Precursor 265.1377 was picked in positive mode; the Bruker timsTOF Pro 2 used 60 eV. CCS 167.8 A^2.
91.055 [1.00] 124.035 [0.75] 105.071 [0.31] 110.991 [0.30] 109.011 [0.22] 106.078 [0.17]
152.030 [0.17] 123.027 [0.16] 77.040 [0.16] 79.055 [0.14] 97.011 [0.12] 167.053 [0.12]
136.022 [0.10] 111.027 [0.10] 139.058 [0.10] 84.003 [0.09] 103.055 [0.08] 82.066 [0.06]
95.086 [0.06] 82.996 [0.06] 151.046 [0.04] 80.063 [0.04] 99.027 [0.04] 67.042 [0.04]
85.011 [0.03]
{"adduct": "[M+H]+", "candidate_formulas": "C14H20N2OS (+3.0 ppm), C12H22FO3P (+5.2 ppm), C16H21ClO (+8.8 ppm), C7H17FN8S (+8.8 ppm), C15H21O2P (+9.5 ppm); 17 CHNOPSFCl formulas within 10 ppm", "formula": "C14H20N2OS", "smiles": "CCC(CC#N)NC(=O)c1ccc(C(C)(C)C)s1"}
